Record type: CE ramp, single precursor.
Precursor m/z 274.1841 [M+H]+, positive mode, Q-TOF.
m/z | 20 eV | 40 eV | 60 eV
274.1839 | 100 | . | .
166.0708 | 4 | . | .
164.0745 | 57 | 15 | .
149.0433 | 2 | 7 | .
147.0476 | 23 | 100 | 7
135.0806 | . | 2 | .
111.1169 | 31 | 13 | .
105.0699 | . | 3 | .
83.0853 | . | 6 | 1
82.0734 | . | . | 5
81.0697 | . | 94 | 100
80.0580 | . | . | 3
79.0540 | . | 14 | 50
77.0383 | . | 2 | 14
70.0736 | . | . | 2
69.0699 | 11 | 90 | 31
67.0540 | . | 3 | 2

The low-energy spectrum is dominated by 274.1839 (C14H28NO2S+), the high-energy spectrum by 81.0697 (C6H9+).
formula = C14H27NO2S
smiles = CCC1CCCCC1NCC1CCS(=O)(=O)CC1
